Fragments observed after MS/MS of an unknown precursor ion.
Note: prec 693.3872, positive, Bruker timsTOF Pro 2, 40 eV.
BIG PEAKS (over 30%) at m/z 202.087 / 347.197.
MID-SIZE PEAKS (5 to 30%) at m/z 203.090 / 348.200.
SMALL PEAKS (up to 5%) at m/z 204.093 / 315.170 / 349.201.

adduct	[2M+H]+
formula	C19H26N2O4
smiles	COC(=O)C(CC(C)C)NC(=O)c1ccc(N2CCCCC2=O)cc1
